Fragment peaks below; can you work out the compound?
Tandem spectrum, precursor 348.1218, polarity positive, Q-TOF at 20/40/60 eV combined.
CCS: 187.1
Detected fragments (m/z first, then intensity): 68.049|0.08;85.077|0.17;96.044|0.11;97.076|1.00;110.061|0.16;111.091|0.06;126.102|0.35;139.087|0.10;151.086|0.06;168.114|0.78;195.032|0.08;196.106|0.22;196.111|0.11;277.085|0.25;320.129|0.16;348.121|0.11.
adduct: [M+H]+
neutral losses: CO (carbon monoxide) to 320.129
formula: C16H18ClN5O2
smiles: O=C1CC2(CNC2)N(Cc2nc(-c3cccc(Cl)c3)no2)CCN1
